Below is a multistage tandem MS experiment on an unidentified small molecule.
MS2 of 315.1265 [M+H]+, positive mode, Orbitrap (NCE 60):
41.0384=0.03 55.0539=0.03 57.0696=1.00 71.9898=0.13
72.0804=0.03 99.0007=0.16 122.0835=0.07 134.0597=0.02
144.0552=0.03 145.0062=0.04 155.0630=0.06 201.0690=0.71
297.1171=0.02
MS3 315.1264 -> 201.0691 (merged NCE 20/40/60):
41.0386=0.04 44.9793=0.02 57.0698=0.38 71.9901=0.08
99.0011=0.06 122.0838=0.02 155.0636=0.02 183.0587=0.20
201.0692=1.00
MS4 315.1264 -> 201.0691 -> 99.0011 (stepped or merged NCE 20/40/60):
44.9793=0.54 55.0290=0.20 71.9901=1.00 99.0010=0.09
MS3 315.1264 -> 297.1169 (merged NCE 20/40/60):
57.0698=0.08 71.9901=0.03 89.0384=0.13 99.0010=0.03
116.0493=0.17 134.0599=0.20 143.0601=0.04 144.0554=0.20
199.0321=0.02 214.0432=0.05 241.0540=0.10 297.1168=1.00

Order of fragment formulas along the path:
C16H19N4OS+ -(H2O)-> C16H17N4S+
Q: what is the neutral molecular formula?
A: C16H18N4OS
Q: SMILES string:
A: CC(C)CNc1nc(C(=O)Nc2cccc3[nH]ccc23)cs1
